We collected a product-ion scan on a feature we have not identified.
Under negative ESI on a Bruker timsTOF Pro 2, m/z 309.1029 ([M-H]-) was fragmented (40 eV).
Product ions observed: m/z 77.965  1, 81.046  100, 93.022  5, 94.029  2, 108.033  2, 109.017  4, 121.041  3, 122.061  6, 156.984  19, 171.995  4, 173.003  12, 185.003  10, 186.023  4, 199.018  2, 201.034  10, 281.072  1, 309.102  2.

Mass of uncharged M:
310.1100
Major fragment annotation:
201.034 C7H9N2O3S-, 173.003 C5H5N2O3S-, 81.046 C4H5N2-
Formula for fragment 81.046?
C4H5N2-
Determine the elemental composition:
C13H18N4O3S
Which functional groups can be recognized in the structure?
sulfonamide, pyridine, pyrazole
Structure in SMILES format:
CCOc1ccc(S(=O)(=O)NCCn2cc(C)cn2)cn1
